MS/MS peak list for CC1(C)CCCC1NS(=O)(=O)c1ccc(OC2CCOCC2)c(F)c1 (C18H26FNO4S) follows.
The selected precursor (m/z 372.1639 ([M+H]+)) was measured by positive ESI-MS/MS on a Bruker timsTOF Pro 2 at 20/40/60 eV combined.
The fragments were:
[[97.1015, 1.00] [C7H13+],[174.9867, 0.25] [C6H4FO3S+],[192.0136, 0.19] [C6H7FNO3S+],[259.0447, 0.18] [C11H12FO4S+],[85.0653, 0.13] [C5H9O+],[111.0245, 0.08] [C6H4FO+],[127.0193, 0.04],[83.0295, 0.04] [C5H4F+]]
